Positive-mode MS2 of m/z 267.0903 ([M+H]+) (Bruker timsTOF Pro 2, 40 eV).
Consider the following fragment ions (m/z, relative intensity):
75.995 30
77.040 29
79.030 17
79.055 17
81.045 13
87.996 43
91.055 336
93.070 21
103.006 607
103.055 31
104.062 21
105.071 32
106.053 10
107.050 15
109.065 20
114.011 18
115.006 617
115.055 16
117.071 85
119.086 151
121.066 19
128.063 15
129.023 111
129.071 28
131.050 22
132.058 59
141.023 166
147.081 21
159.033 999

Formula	C13H15ClN2O2
Smiles	Cc1cccc(OCC(O)Cn2cc(Cl)cn2)c1
